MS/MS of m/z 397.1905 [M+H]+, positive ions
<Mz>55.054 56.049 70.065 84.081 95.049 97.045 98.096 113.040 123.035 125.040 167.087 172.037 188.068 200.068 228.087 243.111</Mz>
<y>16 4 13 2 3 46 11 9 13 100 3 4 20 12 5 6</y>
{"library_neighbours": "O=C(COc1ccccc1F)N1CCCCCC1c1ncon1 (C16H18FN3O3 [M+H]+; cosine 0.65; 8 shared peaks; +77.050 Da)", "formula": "C21H24F4N2O", "fragments": "200.068 C10H9F3N+; 188.068 C9H9F3N+; 125.040 C7H6FO+; 113.040 C6H6FO+; 98.096 C6H12N+; 97.045 C6H6F+; 70.065 C4H8N+; 55.054 C4H7+", "name": "1-[4-(4-fluorophenoxy)butyl]-4-[3-(trifluoromethyl)phenyl]piperazine", "smiles": "Fc1ccc(OCCCCN2CCN(c3cccc(C(F)(F)F)c3)CC2)cc1", "instrument": "Orbitrap ID-X", "collision_energy": "60% (normalized)"}
